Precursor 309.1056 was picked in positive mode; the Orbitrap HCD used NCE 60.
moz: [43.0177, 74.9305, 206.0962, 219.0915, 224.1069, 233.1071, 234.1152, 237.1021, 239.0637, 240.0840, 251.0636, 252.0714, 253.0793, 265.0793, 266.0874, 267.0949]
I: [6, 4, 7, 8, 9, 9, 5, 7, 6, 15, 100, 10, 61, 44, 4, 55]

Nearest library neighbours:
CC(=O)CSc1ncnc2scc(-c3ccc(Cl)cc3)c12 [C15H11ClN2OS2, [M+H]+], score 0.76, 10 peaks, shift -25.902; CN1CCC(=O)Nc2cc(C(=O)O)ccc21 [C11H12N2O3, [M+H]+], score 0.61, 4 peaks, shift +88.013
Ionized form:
[M+H]+
Which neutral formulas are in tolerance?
C18H16N2OS (0.0 ppm), C12H19Cl2FN4 (+4.0 ppm), C13H11F3N6 (-4.6 ppm); 25 CHNOPSFCl formulas within 5 ppm
Suggest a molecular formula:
C18H16N2OS
Which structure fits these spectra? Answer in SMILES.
CC(=O)CSc1nc2c(c(-c3ccccc3)c1C#N)CCC2
